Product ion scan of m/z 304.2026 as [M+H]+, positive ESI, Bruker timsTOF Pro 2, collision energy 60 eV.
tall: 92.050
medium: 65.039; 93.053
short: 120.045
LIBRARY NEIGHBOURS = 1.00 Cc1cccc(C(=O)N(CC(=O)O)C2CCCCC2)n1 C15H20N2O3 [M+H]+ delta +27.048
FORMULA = C17H25N3O2
SMILES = Cc1cccc(C(=O)N2CCC(N3CCOC(C)C3)CC2)n1
NAME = 2-methyl-4-[1-(6-methylpyridine-2-carbonyl)piperidin-4-yl]morpholine
